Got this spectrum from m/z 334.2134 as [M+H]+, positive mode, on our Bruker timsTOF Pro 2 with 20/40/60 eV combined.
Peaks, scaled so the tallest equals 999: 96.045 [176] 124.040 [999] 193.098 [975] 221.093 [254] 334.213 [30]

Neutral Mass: 333.2052
Fragments: 221.093 C11H13N2O3+, 193.098 C10H13N2O2+, 124.040 C6H6NO2+, 96.045 C5H6NO+
Formula: C18H27N3O3
Smiles: CCc1nc(C(=O)N2CCCC2C(=O)NCC2CCCCC2)co1
